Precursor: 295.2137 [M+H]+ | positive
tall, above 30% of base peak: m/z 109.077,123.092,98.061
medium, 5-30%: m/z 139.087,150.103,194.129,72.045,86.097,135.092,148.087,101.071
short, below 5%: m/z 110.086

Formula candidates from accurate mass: C8H26N10S (+0.5 ppm), C12H27FN4O3 (-1.0 ppm), C15H26N4O2 (+2.9 ppm), C14H30O6 (+7.4 ppm); 10 CHNOPSFCl formulas within 10 ppm. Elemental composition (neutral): C15H26N4O2. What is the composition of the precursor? C15H27N4O2+. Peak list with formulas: 123.092 C7H11N2+, 109.077 C6H9N2+, 98.061 C5H8NO+. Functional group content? amide, tertiary amine, morpholine, pyrazole. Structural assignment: CCC(C)NC(=O)CN1CCOCC1c1c(C)n[nH]c1C. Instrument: Bruker timsTOF Pro 2. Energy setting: 40 eV. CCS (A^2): 170.3.
